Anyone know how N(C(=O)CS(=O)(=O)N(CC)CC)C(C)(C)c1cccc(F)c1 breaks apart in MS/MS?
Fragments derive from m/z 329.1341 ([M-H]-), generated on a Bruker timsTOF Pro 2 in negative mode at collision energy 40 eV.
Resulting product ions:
mz,intensity,formula
208.0776,46,
193.0521,2,
150.0590,13,C5H12NO2S-
137.0766,4,C9H10F-
122.0287,94,C3H8NO2S-
107.0049,11,
95.0290,6,
78.9859,100,CH3O2S-
77.9770,3,CH2O2S-
63.9625,24,O2S-
Ion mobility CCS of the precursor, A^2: 174.9
